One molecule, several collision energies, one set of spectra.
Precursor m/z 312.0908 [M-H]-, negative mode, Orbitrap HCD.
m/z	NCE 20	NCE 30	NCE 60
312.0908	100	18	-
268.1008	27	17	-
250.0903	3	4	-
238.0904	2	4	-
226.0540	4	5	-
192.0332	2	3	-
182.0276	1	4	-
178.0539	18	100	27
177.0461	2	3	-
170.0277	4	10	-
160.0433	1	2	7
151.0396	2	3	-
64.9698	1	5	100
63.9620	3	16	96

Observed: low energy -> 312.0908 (C14H18NO5S-) base peak; high energy -> 64.9698 (HO2S-) base peak.
1. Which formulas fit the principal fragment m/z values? 268.1008 C13H18NO3S-, 178.0539 C6H12NO3S-, 170.0277 C7H8NO2S-, 64.9698 HO2S-, 63.9620 O2S-
2. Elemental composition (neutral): C14H19NO5S
3. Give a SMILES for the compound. O=C(O)c1ccc(CS(=O)(=O)NCCC2CCCO2)cc1
